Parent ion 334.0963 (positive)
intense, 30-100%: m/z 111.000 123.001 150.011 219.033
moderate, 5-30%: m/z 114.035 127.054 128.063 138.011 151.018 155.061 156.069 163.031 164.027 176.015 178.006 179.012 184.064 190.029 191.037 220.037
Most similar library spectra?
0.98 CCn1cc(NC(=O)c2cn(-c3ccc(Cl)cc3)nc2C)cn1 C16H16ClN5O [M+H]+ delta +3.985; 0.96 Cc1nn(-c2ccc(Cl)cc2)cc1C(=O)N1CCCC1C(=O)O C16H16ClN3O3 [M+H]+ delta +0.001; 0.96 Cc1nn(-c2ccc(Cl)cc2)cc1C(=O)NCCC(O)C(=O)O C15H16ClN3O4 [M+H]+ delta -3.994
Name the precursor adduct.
[M+H]+
Monoisotopic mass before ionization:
333.0880
What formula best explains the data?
C16H16ClN3O3
Product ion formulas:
219.033 C11H8ClN2O+, 156.069 C10H8N2+, 111.000 C6H4Cl+
Ring/double-bond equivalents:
10
What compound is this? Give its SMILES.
Cc1nn(-c2ccc(Cl)cc2)cc1C(=O)N1CCC(C(=O)O)C1
MS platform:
Bruker timsTOF Pro 2
Energy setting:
60 eV
CCS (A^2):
256.0
